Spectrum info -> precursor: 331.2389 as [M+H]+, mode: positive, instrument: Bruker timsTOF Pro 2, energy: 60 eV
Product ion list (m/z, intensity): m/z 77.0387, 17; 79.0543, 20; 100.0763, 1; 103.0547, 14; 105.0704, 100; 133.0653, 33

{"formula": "C20H30N2O2", "smiles": "Cc1cccc(C(=O)N2CCC(CCN3CCOCC3)CC2)c1C"}
